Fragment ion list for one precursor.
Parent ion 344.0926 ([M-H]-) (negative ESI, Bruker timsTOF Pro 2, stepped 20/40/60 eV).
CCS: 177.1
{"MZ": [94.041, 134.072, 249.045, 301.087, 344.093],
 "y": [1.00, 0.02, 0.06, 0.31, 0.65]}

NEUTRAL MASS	345.0993
PRECURSOR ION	C16H15ClN5O2-
FRAGMENTS	301.087 C15H14ClN4O-; 249.045 C12H10ClN2O2-; 94.041 C4H4N3-
NEUTRAL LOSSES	CHNO (isocyanic acid) to 301.087
FORMULA	C16H16ClN5O2
RDBE	11
GROUPS	lactam, urea, benzene ring, pyrimidine, aryl chloride
SMILES	O=C(Nc1ccncn1)NC1CCCN(c2ccccc2Cl)C1=O
